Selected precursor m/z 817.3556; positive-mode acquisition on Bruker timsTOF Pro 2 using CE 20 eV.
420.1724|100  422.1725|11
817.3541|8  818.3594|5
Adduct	[2M+Na]+
Formula	C22H27N3O2S
Precursor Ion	C44H54N6NaO4S2+
